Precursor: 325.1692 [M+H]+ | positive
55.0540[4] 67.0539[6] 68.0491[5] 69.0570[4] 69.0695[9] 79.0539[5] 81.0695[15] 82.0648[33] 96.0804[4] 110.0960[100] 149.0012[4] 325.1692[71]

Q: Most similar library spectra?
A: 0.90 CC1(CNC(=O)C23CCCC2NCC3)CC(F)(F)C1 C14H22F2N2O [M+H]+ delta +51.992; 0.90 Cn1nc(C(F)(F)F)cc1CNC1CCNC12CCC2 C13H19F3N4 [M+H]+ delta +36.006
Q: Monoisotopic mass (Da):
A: 324.1620
Q: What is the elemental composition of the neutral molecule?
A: C15H24N4O2S
Q: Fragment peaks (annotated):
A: 110.0960 C7H12N+, 96.0804 C6H10N+, 82.0648 C5H8N+, 81.0695 C6H9+, 79.0539 C6H7+, 69.0695 C5H9+, 68.0491 C4H6N+, 67.0539 C5H7+
Q: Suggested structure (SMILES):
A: O=S(=O)(NC1CCNC12CCC2)c1ccnn1CC1CCC1
Q: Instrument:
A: Orbitrap ID-X
Q: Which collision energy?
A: merged NCE 20/30/60
